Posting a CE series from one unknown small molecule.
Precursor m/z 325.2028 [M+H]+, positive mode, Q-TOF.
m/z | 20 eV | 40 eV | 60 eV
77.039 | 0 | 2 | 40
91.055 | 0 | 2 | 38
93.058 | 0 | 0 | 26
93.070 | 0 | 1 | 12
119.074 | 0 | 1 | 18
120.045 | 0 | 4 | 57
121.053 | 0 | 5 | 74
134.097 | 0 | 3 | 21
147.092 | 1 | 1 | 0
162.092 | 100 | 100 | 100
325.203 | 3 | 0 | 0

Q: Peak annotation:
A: 162.092 C10H12NO+, 134.097 C9H12N+, 120.045 C7H6NO+, 119.074 C8H9N+, 93.058 C6H7N+, 91.055 C7H7+, 77.039 C6H5+
Q: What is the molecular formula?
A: C19H24N4O
Q: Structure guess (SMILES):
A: Cc1ccnc(C(NC(=O)c2cc(C)n(C3CC3)c2C)C2CC2)n1
